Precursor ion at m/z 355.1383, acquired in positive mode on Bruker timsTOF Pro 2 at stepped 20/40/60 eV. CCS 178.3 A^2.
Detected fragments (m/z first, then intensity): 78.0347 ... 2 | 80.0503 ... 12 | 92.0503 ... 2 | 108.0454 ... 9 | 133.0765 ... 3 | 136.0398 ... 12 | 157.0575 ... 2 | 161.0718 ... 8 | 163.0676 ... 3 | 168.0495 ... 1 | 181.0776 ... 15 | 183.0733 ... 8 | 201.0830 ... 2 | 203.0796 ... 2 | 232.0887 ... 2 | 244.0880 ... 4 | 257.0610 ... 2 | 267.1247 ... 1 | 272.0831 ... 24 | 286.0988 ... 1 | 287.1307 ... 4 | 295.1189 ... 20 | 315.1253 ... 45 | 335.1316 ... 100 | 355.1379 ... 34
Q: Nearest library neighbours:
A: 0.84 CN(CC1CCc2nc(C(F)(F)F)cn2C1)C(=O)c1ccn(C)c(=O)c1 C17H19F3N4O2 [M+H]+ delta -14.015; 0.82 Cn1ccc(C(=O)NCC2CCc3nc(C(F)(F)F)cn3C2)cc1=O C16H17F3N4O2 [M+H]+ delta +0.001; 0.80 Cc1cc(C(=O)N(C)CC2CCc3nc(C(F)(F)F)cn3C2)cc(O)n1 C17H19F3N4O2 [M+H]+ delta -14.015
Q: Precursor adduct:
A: [M+H]+
Q: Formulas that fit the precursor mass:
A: C19H19FN4S (-1.2 ppm), C16H17F3N4O2 (+1.9 ppm), C15H22ClF3N2O2 (-3.3 ppm); 83 CHNOPSFCl formulas within 10 ppm
Q: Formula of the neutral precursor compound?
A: C16H17F3N4O2
Q: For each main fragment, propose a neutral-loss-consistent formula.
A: 335.1316 C16H17F2N4O2+; 315.1253 C16H16FN4O2+; 295.1189 C16H15N4O2+
Q: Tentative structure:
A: Cn1ccc(C(=O)N2CCCC(c3ncc(C(F)(F)F)[nH]3)C2)cc1=O
